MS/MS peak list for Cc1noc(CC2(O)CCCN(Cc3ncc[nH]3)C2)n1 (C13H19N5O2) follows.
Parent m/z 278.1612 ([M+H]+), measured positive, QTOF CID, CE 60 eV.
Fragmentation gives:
(69.0445, 5)
(77.0383, 8)
(79.0540, 9)
(80.0493, 11)
(81.0445, 16)
(81.0568, 10)
(82.0648, 7)
(83.0239, 4)
(84.0804, 6)
(94.0651, 10)
(96.0808, 70)
(108.0803, 4)
(110.0966, 6)
(111.0923, 4)
(112.0758, 100)
(122.0603, 3)
Collision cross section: 164.3
